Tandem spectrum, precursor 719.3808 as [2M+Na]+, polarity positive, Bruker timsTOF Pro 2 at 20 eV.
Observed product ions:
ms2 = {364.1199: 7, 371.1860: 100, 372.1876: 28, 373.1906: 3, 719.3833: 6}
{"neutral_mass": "348.1962", "formula": "C18H25FN4O2"}
